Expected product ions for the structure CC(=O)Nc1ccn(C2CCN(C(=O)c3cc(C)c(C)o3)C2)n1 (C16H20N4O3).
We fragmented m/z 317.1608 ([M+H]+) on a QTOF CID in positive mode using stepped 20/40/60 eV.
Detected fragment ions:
# mass	I(rel)	Annotation
67.054	5.8	C5H7+
84.056	2.4	C3H6N3+
96.045	4.2	C5H6NO+
108.056	6.8	C5H6N3+
123.045	100.0	C7H7O2+
126.067	3.5	C5H8N3O+
136.087	6.3	C7H10N3+
151.062	3.0
178.098	2.4	C9H12N3O+
179.093	17.6	C8H11N4O+
192.102	9.3	C11H14NO2+
221.104	45.8	C10H13N4O2+
275.151	31.9	C14H19N4O2+
299.150	3.9	C16H19N4O2+
317.161	20.2	C16H21N4O3+
Collision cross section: 169.5
